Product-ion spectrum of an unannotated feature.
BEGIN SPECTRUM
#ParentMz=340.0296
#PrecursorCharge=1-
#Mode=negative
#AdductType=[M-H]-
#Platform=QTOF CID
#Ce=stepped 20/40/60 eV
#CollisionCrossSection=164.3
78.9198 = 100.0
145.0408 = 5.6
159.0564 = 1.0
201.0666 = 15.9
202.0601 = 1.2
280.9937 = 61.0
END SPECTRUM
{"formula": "C13H16BrN3O3", "smiles": "NC(=O)CC1(O)CCCN(C(=O)c2ccncc2Br)C1"}
